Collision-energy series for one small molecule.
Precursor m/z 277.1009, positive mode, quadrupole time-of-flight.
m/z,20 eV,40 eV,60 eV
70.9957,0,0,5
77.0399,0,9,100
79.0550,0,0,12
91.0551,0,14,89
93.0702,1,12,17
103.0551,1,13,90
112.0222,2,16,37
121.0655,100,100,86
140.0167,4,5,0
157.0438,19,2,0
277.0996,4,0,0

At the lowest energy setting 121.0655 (C8H9O+) is the base peak; at the highest, 77.0399 (C6H5+) is.
adduct: [M+H]+
fragments: 157.0438 C6H9N2OS+, 121.0655 C8H9O+, 112.0222 C5H6NS+, 103.0551 C8H7+, 93.0702 C7H9+, 91.0551 C7H7+, 79.0550 C6H7+, 77.0399 C6H5+
formula: C14H16N2O2S
smiles: s1cc(CC(=O)NC2CCCc3occc32)nc1C
